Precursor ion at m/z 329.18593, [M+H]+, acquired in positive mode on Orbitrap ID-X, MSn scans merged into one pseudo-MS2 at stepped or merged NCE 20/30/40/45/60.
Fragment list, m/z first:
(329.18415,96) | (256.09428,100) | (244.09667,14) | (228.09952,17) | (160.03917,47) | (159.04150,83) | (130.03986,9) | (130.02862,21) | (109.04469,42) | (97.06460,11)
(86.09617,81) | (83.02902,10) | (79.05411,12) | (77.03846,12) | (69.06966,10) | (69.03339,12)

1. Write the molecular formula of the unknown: C19H24N2O3
2. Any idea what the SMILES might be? O=C(CCCCCN1C(=O)c2ccccc2C1=O)NC1CCCC1
3. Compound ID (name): 6-(1,3-Dioxo-1,3-dihydro-isoindol-2-yl)-hexanoic acid cyclopentylamide
